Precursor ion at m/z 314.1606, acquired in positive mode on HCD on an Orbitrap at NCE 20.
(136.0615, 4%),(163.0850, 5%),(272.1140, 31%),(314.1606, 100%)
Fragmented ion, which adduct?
[M+H]+
What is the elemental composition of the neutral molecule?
C16H19N5O2
Top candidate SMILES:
CC(C)Oc1ccc(OCCn2cnc3c(N)ncnc32)cc1
Common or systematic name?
9-{2-[4-(propan-2-yloxy)phenoxy]ethyl}-9H-purin-6-amine
